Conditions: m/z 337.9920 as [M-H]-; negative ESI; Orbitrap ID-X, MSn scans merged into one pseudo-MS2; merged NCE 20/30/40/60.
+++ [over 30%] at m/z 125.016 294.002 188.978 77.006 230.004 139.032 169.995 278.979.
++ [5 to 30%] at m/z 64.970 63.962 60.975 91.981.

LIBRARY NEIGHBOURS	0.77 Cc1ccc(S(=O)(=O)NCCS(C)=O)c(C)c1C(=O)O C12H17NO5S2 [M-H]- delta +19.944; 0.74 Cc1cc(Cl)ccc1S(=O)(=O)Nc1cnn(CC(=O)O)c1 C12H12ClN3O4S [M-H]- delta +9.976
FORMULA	C11H14ClNO5S2
PRECURSOR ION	C11H13ClNO5S2-
FRAGMENTS	294.002 C10H13ClNO3S2-; 230.004 C9H9ClNO2S-; 188.978 C7H6ClO2S-; 125.016 C7H6Cl-; 77.006 C2H5OS-
NEUTRAL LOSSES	CO2 (carbon dioxide) to 294.002
GROUPS	carboxylic acid; sulfonamide; benzene ring; aryl chloride
SMILES	Cc1c(C(=O)O)cc(Cl)cc1S(=O)(=O)NCC[S+](C)[O-]
NAME	5-chloro-3-[(2-methanesulfinylethyl)sulfamoyl]-2-methylbenzoic acid
